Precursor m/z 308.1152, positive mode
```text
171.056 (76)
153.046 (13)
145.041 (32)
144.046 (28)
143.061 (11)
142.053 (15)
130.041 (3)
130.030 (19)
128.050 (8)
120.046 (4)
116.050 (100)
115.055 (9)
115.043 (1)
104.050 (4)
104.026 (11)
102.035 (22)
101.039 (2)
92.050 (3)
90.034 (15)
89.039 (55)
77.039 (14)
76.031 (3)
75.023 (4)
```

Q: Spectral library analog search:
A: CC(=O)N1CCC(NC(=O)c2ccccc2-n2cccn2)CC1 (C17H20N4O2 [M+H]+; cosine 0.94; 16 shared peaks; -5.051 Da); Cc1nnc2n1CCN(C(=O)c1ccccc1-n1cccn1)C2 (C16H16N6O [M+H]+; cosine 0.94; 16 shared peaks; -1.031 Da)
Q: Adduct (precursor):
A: [M+H]+
Q: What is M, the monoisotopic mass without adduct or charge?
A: 307.1069
Q: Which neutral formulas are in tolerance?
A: C11H16F3N5S (+0.2 ppm), C16H13N5O2 (+3.3 ppm), C11H13F4N5O (+7.5 ppm), C9H18FN7S2 (+9.8 ppm); 40 CHNOPSFCl formulas within 10 ppm
Q: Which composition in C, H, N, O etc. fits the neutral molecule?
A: C16H13N5O2
Q: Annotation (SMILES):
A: c1(-n2cccn2)ccccc1C(=O)Nc1cccc(C(N)=O)n1
Q: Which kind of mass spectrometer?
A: Bruker timsTOF Pro 2
Q: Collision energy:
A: 60 eV
Q: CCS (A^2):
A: 165.6
